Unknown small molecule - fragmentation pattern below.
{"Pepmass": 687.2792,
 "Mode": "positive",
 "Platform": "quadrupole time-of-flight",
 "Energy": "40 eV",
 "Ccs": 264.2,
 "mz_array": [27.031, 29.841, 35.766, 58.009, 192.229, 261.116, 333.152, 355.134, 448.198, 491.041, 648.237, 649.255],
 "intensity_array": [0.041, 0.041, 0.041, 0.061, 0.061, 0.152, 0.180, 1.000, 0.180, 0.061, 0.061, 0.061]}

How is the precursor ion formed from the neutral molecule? [2M+Na]+
What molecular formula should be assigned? C17H18F2N4O
Enter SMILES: O=C(NCC1(c2c(F)cccc2F)CCCC1)c1nccnc1N
Name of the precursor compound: 3-amino-N-{[1-(2,6-difluorophenyl)cyclopentyl]methyl}pyrazine-2-carboxamide
